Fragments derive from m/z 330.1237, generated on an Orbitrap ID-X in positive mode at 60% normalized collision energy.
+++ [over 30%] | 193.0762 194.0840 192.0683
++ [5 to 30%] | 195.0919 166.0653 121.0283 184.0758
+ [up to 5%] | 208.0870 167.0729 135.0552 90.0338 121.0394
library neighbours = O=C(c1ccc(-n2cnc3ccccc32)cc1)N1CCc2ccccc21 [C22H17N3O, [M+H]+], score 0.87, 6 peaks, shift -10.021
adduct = [M+H]+
formula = C20H15N3O2
precursor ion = C20H16N3O2+
fragments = 195.0919 C13H11N2+; 194.0840 C13H10N2+; 193.0762 C13H9N2+; 192.0683 C13H8N2+; 121.0283 C7H5O2+
smiles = O=C(NNc1c2ccccc2nc2ccccc12)c1ccc(O)cc1
name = N'-(acridin-9-yl)-4-hydroxybenzohydrazide
